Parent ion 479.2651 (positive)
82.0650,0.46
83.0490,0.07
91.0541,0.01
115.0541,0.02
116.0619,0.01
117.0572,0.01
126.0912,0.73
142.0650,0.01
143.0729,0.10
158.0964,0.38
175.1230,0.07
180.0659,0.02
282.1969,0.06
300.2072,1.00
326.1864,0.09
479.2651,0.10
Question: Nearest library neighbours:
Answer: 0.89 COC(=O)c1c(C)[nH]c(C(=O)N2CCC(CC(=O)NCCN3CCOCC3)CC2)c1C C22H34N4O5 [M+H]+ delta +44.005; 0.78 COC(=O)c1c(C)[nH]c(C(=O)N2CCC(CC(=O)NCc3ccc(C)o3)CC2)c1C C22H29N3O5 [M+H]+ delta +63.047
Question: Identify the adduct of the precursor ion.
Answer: [M+H]+
Question: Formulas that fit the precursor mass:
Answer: C27H34N4O4 (-0.4 ppm), C24H38ClF3N2O2 (+0.9 ppm), C22H37F3N4O2S (-2.3 ppm); 76 CHNOPSFCl formulas within 5 ppm
Question: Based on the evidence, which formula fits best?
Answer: C27H34N4O4
Question: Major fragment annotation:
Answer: 326.1864 C19H24N3O2+, 300.2072 C18H26N3O+, 175.1230 C11H15N2+, 158.0964 C11H12N+, 143.0729 C10H9N+, 126.0912 C7H12NO+, 83.0490 C5H7O+, 82.0650 C5H8N+
Question: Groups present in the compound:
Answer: ester; amide; methoxy; benzene ring; indole; piperidine
Question: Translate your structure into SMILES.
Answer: COC(=O)c1c(C)[nH]c(C(=O)N2CCC(CC(=O)NCCc3c[nH]c4ccc(C)cc34)CC2)c1C
Question: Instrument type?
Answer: Orbitrap ID-X, MSn scans merged into one pseudo-MS2
Question: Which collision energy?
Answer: NCE 15/20/40/60 merged
